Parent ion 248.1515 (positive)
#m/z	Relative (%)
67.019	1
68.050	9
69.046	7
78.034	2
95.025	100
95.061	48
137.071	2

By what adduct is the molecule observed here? [M+H]+
What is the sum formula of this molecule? C12H17N5O
Connectivity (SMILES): CC(NC(=O)c1ccn(C(C)C)n1)c1cc[nH]n1
MS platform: Bruker timsTOF Pro 2
Collision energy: 60 eV
